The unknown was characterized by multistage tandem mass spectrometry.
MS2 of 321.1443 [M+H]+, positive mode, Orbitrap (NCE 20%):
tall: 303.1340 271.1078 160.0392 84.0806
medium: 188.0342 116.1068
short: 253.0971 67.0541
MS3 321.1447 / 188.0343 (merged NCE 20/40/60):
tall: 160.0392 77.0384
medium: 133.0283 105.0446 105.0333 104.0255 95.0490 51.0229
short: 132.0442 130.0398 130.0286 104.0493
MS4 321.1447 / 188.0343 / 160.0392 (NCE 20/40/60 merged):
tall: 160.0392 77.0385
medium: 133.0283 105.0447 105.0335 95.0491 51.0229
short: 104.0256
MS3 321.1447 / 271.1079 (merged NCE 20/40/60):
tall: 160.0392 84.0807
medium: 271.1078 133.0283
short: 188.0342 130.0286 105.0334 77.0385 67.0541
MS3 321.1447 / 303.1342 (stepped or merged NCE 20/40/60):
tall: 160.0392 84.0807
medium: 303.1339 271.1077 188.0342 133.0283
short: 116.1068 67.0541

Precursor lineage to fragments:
C16H21N2O5+, minus C6H15NO2 gives C10H6NO3+, minus CO gives C9H6NO2+
C16H21N2O5+, minus CH6O2 gives C15H15N2O3+
C16H21N2O5+, minus H2O gives C16H19N2O4+
MolecularFormula: C16H20N2O5. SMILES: O(C)CCC(C)(O)CNC(=O)CN1C(=O)c2ccccc2C1=O.
